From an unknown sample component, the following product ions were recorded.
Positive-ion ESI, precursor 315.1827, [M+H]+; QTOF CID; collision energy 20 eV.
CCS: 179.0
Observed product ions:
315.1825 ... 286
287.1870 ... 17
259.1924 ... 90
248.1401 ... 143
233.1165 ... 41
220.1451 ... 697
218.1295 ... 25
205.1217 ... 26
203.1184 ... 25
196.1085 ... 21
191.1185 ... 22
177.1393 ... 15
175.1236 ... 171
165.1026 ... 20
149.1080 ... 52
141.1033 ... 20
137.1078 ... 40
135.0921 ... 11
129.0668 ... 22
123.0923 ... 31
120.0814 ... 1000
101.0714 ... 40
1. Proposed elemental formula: C17H22N4O2
2. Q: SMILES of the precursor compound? Cc1ccnc(C(C)N2CC(OCc3nc(C4CC4)no3)C2)c1
